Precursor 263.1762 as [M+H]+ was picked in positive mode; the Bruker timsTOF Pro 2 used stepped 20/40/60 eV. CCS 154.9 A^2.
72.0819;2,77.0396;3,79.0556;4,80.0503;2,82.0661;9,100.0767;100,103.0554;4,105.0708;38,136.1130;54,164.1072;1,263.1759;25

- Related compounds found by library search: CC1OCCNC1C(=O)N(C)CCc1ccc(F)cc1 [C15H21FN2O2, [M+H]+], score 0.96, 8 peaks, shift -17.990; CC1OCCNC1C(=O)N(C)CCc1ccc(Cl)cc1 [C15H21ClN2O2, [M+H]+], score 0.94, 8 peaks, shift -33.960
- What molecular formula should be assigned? C15H22N2O2
- Precursor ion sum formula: C15H23N2O2+
- Assign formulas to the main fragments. 136.1130 C9H14N+; 105.0708 C8H9+; 103.0554 C8H7+; 100.0767 C5H10NO+; 82.0661 C5H8N+
- functional_groups: amide, secondary amine, benzene ring, morpholine
- Tentative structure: CC1OCCNC1C(=O)N(C)CCc1ccccc1
